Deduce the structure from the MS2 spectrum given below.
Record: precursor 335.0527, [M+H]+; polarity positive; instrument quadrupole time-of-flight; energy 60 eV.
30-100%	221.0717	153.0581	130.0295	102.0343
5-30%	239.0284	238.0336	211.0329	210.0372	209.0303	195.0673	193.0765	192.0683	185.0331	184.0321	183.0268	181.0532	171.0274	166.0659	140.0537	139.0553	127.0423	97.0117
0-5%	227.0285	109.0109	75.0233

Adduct [M+H]+ -> M = 335.0527 - 1.0073 = 334.0454 Da
Of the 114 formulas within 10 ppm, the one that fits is C15H14N2O3S2 (+2.5 ppm, RDBE 10).
Fragment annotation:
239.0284 C13H7N2OS+, loss of C2H8O2S
238.0336 C14H8NOS+, loss of CH7NO2S
227.0285 C12H7N2OS+, loss of C3H8O2S
211.0329 C12H7N2S+, loss of C3H8O3S
130.0295 C8H4NO+, loss of C7H11NO2S2
Q: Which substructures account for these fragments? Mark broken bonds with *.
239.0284 *Cn1nc(-c2cccs2)c2ccccc2c1=O
227.0285 *n1nc(-c2cccs2)c2ccccc2c1=O
Assigned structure CS(=O)(=O)CCn1nc(-c2cccs2)c2ccccc2c1=O; molecular formula C15H14N2O3S2.
